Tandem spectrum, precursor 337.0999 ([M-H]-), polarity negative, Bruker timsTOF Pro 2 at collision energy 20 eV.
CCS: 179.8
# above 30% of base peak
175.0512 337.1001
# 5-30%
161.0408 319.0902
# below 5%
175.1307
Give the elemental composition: C19H15FN2O3
Connectivity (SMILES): CNC(=O)c1ccccc1NC(=O)c1ccc(-c2ccc(F)cc2)o1
Identify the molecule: 5-(4-fluorophenyl)-N-[2-(methylcarbamoyl)phenyl]furan-2-carboxamide
